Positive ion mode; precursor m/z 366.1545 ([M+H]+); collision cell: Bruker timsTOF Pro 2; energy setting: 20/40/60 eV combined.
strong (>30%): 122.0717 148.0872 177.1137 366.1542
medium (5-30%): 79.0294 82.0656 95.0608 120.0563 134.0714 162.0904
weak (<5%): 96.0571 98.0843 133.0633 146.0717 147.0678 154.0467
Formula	C17H18F3N5O
Fragments	177.1137 C9H13N4+, 148.0872 C8H10N3+, 122.0717 C6H8N3+, 82.0656 C5H8N+, 79.0294 C4H3N2+
Smiles	O=C(CN1CCN(c2cnccn2)CC1)Nc1ccccc1C(F)(F)F
